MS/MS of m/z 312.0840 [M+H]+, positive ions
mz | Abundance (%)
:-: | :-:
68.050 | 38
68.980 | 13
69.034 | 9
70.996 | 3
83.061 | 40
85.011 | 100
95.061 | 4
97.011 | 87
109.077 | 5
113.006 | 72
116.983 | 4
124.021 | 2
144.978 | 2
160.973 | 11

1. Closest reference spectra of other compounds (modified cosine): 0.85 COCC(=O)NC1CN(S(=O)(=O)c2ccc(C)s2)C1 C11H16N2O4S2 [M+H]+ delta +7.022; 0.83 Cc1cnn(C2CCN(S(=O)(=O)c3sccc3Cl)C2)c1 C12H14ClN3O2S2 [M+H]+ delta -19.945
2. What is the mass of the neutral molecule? 311.0762
3. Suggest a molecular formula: C13H17N3O2S2
4. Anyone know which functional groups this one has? sulfonamide; pyrrolidine; thiophene; pyrazole
5. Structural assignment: Cc1csc(S(=O)(=O)N2CCC(n3cc(C)cn3)C2)c1
6. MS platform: Bruker timsTOF Pro 2
7. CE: 60 eV
8. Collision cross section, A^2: 168.9
